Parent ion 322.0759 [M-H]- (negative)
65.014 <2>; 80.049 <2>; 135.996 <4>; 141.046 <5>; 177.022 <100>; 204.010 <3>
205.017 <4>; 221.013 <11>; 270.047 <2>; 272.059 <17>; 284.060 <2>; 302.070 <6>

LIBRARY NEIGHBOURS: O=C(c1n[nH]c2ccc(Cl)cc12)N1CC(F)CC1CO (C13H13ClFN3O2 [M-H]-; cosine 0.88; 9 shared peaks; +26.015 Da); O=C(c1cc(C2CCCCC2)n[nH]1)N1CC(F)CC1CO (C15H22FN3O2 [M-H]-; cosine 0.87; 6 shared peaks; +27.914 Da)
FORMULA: C15H15ClFN3O2
SMILES: O=C(c1cc(-c2ccccc2Cl)[nH]n1)N1CC(F)CC1CO
NAME: [(2S,4S)-1-[5-(2-chlorophenyl)-1H-pyrazole-3-carbonyl]-4-fluoropyrrolidin-2-yl]methanol
INSTRUMENT: Bruker timsTOF Pro 2
COLLISION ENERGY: 40 eV
CCS: 175.3
